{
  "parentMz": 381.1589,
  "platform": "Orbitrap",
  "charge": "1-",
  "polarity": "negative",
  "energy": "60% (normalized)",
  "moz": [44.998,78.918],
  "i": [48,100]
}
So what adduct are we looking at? [M+HCOO]-. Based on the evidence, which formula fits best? C18H25ClN2O2.
